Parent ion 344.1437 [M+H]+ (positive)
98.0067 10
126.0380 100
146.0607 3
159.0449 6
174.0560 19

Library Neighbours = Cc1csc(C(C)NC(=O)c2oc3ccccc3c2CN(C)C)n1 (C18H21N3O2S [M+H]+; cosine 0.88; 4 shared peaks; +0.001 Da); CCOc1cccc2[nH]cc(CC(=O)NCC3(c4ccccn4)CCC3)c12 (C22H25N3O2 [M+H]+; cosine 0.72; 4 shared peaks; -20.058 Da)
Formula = C18H21N3O2S
Name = 3-[(dimethylamino)methyl]-N-[1-(1,3-thiazol-2-yl)propyl]-1-benzofuran-2-carboxamide
Smiles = c1(CN(C)C)c(C(=O)NC(CC)c2nccs2)oc2ccccc12
Instrument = Bruker timsTOF Pro 2
Collision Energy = 40 eV
